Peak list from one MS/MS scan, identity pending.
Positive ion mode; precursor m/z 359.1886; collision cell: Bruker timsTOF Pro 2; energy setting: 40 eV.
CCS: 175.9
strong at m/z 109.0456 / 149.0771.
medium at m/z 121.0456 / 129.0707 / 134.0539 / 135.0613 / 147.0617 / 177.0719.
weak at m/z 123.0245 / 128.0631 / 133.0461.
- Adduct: [M+H]+
- Assigned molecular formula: C19H23FN4O2
- Proposed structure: COC1CN(C(=O)C2(Cc3ccc(F)cc3)CC2)CC1c1cn(C)nn1
